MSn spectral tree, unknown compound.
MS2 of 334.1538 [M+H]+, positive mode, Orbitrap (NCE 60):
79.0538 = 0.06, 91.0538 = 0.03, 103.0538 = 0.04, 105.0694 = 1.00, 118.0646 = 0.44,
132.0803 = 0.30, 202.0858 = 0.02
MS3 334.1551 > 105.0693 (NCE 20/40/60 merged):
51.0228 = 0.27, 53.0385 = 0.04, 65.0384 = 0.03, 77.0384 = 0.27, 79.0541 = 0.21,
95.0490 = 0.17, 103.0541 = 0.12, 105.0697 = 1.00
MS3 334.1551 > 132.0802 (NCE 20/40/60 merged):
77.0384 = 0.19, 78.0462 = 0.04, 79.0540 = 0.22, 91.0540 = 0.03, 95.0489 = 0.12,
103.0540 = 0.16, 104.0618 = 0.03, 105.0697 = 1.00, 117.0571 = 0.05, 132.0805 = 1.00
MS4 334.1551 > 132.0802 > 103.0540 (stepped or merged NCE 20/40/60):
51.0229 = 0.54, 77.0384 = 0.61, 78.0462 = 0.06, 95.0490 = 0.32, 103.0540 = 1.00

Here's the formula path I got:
C20H20N3O2+ -(C12H11N3O2)-> C8H9+
C20H20N3O2+ -(C11H10N2O2)-> C9H10N+ -(CH3N)-> C8H7+
1. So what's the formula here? C20H19N3O2
2. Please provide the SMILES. c12ccccc1CN(CCCOc1cc(C#N)cc(C#N)c1OC)C2
3. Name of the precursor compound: 5-(3-(Isoindolin-2-yl)propoxy)-4-methoxyisophthalonitrile
